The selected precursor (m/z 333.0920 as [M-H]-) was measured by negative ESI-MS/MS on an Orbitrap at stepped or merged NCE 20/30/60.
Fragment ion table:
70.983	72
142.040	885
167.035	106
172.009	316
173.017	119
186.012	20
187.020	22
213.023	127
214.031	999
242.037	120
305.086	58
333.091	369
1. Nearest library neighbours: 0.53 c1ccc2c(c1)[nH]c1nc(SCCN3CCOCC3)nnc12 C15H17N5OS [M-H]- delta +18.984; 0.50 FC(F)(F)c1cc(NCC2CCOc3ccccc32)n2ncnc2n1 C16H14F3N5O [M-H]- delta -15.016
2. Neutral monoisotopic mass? 334.1001
3. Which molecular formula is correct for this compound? C17H14N6S
4. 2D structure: N(Cc1ccccc1)c1nc(-c2cccc(-n3cnnn3)c2)cs1
